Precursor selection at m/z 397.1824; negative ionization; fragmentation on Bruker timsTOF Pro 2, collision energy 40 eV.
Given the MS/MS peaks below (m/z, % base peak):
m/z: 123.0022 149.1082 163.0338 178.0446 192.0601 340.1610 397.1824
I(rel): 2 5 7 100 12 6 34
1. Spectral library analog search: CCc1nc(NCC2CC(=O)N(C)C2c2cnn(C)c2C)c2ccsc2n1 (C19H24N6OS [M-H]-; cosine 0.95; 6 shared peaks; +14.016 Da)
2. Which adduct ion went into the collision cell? [M-H]-
3. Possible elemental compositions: C20H26N6OS (+2.0 ppm), C18H29F3O6 (-4.9 ppm), C14H28ClF5N4O (+6.3 ppm), C14H31ClN6O3S (+7.5 ppm), C17H27ClF4N4 (+9.1 ppm); 95 CHNOPSFCl formulas within 10 ppm
4. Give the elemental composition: C20H26N6OS
5. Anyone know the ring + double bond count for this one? 11
6. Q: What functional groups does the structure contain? lactam, thiophene, pyrazole, pyrimidine
7. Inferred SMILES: CCc1nc(NCC2CC(=O)N(C)C2c2c(C)nn(C)c2C)c2ccsc2n1
